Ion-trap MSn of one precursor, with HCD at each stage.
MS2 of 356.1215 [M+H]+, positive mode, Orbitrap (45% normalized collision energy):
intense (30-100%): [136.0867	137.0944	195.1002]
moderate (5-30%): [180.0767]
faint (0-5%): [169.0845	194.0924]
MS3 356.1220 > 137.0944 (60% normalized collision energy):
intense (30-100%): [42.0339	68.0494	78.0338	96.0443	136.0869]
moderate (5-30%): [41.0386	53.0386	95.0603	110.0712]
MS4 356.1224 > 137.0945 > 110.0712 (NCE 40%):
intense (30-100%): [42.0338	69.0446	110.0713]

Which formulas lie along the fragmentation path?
C16H17F3N3O3+ -(C9H6F3O3)-> C7H11N3+ -(C2H3)-> C5H8N3+
What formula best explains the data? C16H16F3N3O3. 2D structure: FC(F)(F)c1cccc(OCc2nnc3n2CC(C(=O)OC)CC3)c1.
